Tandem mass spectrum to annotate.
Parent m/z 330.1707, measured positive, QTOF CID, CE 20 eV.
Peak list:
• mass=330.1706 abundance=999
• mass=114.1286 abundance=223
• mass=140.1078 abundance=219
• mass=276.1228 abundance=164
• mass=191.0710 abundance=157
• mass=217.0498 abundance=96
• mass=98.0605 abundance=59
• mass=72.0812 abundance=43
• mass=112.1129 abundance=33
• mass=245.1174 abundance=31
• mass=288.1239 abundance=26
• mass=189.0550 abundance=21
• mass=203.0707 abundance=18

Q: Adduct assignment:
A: [M+H]+
Q: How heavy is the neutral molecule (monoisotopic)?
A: 329.1627
Q: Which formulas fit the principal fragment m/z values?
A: 276.1228 C15H18NO4+, 140.1078 C8H14NO+, 114.1286 C7H16N+
Q: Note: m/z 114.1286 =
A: C7H16N+
Q: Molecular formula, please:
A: C19H23NO4
Q: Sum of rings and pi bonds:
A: 9
Q: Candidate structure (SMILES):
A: CCCN(CC1CC1)C(=O)Cc1cc(=O)oc2cc(OC)ccc12
